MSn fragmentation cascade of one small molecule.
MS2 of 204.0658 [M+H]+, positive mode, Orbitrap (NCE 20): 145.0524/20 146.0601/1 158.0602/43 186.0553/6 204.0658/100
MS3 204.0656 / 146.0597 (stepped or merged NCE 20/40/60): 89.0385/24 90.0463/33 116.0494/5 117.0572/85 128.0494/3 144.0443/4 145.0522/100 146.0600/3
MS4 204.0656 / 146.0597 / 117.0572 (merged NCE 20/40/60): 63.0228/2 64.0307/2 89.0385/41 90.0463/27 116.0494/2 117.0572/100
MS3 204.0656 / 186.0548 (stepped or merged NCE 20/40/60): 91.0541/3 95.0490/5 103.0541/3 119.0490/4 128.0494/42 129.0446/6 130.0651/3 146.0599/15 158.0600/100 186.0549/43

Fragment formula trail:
C11H10NO3+, minus C2H2O2 gives C9H8NO+, minus CHO gives C8H7N+
C11H10NO3+, minus H2O gives C11H8NO2+
{"formula": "C11H9NO3", "smiles": "O=C(O)COc1cccc2cccnc12"}
